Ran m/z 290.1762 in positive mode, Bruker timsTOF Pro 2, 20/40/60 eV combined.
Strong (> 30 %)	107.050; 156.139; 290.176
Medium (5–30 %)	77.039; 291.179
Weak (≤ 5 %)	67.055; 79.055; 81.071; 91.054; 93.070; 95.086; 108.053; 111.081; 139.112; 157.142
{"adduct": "[M+H]+", "neutral_mass": "289.1678", "formula": "C17H23NO3", "rdbe": "7", "name": "2-(3-hydroxyphenyl)-1-{3-oxa-9-azaspiro[5.5]undecan-9-yl}ethan-1-one", "smiles": "O=C(Cc1cccc(O)c1)N1CCC2(CCOCC2)CC1"}
